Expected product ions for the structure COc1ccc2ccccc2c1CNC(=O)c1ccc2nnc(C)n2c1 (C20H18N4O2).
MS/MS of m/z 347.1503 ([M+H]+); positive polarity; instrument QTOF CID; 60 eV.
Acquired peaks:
(93.046 4),(115.055 38) (C9H7+),(127.055 4) (C10H7+),(128.062 6) (C10H8+),(132.056 4) (C7H6N3+),(133.064 18),(141.071 100) (C11H9+),(172.077 5) (C11H10NO+)
